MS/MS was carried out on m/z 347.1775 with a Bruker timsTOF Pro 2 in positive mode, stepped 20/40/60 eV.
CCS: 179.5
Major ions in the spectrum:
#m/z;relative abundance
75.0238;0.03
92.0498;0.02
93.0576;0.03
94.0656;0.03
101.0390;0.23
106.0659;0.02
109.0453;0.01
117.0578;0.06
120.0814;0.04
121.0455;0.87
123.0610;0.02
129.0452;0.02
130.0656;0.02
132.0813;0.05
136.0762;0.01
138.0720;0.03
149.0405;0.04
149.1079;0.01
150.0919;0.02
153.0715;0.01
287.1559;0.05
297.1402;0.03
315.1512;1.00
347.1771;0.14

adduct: [M+H]+
formula: C19H23FN2O3
smiles: COC(C)(C(=O)NCC(CO)Cc1cccnc1)c1ccccc1F
